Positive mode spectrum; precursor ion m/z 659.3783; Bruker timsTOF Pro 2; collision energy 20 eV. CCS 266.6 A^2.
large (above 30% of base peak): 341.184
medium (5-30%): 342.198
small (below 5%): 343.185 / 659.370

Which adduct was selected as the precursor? [2M+Na]+. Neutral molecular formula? C18H26N2O3.
